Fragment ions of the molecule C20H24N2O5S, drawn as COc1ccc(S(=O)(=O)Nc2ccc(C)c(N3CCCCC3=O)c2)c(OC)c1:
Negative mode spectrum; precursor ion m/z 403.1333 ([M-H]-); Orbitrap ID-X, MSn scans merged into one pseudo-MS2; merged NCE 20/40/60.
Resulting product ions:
182.0609 100
403.1331 83
210.0555 36
309.1239 32
291.1135 31
121.0293 29
128.0505 20
308.1163 16
154.0661 12
183.0449 10
211.0634 10
203.1178 7
93.0345 6
225.0785 6
281.1293 5
50.0034 5
